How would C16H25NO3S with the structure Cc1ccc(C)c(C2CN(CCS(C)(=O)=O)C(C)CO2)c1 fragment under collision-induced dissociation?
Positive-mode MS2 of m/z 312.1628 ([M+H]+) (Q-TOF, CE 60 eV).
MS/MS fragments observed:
130.0784 (int. 100)(C10H10+) 105.0709 (int. 96)(C8H9+) 129.0707 (int. 81)(C10H9+) 144.0822 (int. 79)(C10H10N+) 115.0549 (int. 74)(C9H7+)
146.0973 (int. 70)(C10H12N+) 132.0827 (int. 61)(C6H14NS+) 145.0889 (int. 57)(C10H11N+) 119.0867 (int. 49)(C9H11+) 158.0971 (int. 38)(C11H12N+)
CCS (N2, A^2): 175.1
